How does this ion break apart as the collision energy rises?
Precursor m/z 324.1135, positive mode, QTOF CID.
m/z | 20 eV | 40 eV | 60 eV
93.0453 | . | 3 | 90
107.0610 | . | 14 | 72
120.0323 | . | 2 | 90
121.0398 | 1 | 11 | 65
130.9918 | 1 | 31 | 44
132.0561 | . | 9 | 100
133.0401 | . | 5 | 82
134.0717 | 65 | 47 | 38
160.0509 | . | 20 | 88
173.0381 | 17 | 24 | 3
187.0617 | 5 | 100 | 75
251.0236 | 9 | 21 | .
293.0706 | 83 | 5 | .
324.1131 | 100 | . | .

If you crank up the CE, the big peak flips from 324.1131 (C13H18N5O3S+) to 132.0561 (C7H6N3+).
{"adduct": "[M+H]+", "formula": "C13H17N5O3S", "smiles": "CNC(=O)c1cccnc1NS(=O)(=O)c1cn(C(C)C)cn1", "name": "N-methyl-2-[1-(propan-2-yl)-1H-imidazole-4-sulfonamido]pyridine-3-carboxamide"}
